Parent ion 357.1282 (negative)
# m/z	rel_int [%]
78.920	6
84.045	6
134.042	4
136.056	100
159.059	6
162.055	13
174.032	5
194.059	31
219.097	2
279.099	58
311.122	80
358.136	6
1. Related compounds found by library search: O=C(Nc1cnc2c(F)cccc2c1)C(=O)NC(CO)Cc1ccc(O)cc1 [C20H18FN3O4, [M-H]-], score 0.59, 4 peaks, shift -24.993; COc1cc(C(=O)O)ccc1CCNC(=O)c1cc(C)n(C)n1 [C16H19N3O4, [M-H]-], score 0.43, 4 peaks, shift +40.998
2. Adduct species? [M+HCOO]-
3. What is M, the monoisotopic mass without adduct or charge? 312.1308
4. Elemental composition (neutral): C15H21FN2O2S
5. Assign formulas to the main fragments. 311.122 C15H20FN2O2S-; 279.099 C14H16FN2OS-; 136.056 C8H7FN-
6. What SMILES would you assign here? COC(CNC(=O)NCC1(SC)CC1)c1ccc(F)cc1
7. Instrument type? Bruker timsTOF Pro 2
8. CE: 20/40/60 eV combined
9. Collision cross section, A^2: 183.6
